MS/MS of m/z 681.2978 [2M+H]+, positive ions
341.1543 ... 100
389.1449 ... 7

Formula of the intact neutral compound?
C16H24N2O4S
Instrument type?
Bruker timsTOF Pro 2
Which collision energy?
40 eV
Collision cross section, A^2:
261.6
